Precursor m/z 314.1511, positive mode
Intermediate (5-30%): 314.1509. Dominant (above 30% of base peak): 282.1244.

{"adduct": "[M+H]+", "formula": "C17H19N3O3", "fragments": "282.1244 C16H16N3O2+", "groups": "ester, amide, methoxy, benzene ring, pyrazole", "smiles": "COC(=O)c1cc(C(=O)NCC2CCC2)n(-c2ccccc2)n1", "name": "methyl 5-[(cyclobutylmethyl)carbamoyl]-1-phenyl-1H-pyrazole-3-carboxylate", "instrument": "Bruker timsTOF Pro 2", "collision_energy": "20 eV", "ccs": "179.0"}
